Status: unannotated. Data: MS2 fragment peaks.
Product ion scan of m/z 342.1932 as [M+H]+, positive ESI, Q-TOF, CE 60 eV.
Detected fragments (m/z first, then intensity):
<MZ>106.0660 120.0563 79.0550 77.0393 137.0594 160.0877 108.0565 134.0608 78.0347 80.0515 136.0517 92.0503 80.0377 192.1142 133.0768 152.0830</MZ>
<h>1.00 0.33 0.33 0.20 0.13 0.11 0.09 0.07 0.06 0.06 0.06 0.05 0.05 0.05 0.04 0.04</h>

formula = C18H23N5O2
groups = amide; methoxy; aniline nitrogen; pyrrolidine; pyrimidine
smiles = COC1CC(CNC(=O)c2cccn2C2CC2)N(c2ccncn2)C1
name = 1-cyclopropyl-N-{[(2R,4R)-4-methoxy-1-(pyrimidin-4-yl)pyrrolidin-2-yl]methyl}-1H-pyrrole-2-carboxamide
